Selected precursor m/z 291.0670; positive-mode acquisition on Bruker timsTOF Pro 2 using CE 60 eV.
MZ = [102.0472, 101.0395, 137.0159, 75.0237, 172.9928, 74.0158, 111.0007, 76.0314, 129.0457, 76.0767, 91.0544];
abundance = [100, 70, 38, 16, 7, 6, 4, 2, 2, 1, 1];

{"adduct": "[M+H]+", "candidate_formulas": "C9H17Cl2FN2O3 (-1.0 ppm), C12H16Cl2N2O2 (+2.9 ppm), C9H20Cl2N2O2S (-8.7 ppm), C7H14Cl2F2N6 (-9.6 ppm); 57 CHNOPSFCl formulas within 10 ppm", "formula": "C12H16Cl2N2O2", "fragments": "137.0159 C8H6Cl+; 102.0472 C8H6+; 101.0395 C8H5+", "smiles": "CC(O)CNC(=O)NC(C)c1cc(Cl)ccc1Cl"}
